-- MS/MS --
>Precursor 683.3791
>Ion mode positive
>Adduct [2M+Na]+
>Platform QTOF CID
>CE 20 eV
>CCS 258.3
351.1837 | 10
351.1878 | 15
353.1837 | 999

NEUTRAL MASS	330.1943
FORMULA	C19H26N2O3
FRAGMENTS	353.1837 C19H26N2NaO3+
